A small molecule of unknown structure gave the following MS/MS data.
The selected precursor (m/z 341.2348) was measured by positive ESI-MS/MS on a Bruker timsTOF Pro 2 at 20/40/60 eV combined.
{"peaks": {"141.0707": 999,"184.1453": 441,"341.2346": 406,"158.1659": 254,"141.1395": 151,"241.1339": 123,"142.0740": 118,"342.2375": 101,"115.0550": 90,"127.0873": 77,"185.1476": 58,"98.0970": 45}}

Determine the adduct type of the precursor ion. [M+H]+. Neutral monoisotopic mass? 340.2263. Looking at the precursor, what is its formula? C20H29N4O+. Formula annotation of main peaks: 241.1339 C15H17N2O+, 184.1453 C9H18N3O+, 158.1659 C8H20N3+, 141.1395 C8H17N2+, 141.0707 C11H9+. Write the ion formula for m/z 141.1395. C8H17N2+. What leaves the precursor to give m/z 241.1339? C5H12N2. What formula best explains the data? C20H28N4O. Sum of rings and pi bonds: 9. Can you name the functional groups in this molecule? tertiary amine, urea, benzene ring, piperazine. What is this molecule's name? 3-[1-(4-methylpiperazin-1-yl)propan-2-yl]-1-[(naphthalen-1-yl)methyl]urea. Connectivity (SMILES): CC(CN1CCN(C)CC1)NC(=O)NCc1cccc2ccccc12.
